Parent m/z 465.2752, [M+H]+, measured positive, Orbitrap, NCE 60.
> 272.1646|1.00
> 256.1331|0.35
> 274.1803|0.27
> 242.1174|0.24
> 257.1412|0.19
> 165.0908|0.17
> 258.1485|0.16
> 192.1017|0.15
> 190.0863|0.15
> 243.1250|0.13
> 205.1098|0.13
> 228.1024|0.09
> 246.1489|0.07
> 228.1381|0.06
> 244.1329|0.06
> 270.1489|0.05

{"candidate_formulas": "C20H38ClFN6O3 (+0.3 ppm), C28H36N2O4 (+0.9 ppm), C23H45ClN2OS2 (+3.7 ppm), C29H37FN2S (+3.8 ppm), C28H39ClF2O (+4.7 ppm); 54 CHNOPSFCl formulas within 5 ppm", "formula": "C28H36N2O4", "fragments": "274.1803 C17H24NO2+, 272.1646 C17H22NO2+, 257.1412 C16H19NO2+, 256.1331 C16H18NO2+, 242.1174 C15H16NO2+", "np_class": "Alkaloids; Tyrosine alkaloids; Isoquinoline alkaloids", "smiles": "CCC1CN2CCc3cc(OC)c(OC)cc3C2CC1CC1=NCCc2cc(O)c(OC)cc21", "name": "Psychotrine", "main_family": "Rubiaceae"}
